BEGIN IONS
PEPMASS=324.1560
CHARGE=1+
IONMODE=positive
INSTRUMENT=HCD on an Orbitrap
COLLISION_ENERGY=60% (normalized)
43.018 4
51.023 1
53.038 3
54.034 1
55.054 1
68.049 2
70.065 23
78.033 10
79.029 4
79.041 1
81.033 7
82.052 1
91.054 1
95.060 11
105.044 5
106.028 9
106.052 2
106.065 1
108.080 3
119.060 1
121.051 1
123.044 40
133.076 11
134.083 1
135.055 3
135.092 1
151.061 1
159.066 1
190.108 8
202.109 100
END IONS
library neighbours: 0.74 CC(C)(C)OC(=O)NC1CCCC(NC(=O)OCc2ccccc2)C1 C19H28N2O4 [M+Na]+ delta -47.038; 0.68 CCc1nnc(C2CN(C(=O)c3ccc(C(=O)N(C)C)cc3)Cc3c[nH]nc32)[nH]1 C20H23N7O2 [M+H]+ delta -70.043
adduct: [M+H]+
candidate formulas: C12H22FN3O6 (-1.7 ppm), C11H17F4N7 (+1.8 ppm), C16H17N7O (-2.3 ppm), C13H23F2N3O2S (+2.5 ppm), C13H26NO6P (-3.3 ppm); 17 CHNOPSFCl formulas within 5 ppm
formula: C16H17N7O
fragments: 202.109 C10H12N5+; 95.060 C5H7N2+; 70.065 C4H8N+
smiles: O=C(NCc1nnc2ccc(N3CCCC3)nn12)c1ccncc1
